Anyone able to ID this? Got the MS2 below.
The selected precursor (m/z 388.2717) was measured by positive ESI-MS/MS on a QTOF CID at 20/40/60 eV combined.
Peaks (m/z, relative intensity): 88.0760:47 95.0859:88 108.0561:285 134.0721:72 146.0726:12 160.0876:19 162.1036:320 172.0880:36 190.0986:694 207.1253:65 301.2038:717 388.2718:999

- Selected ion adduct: [M+H]+
- Looking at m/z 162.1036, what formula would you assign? C9H12N3+
- Observed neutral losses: C4H9NO (morpholine) to 301.2038
- Elemental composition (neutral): C21H33N5O2
- Proposed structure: O=C(NCC1(N2CCOCC2)CCCCC1)C1CCN(c2cnccn2)CC1
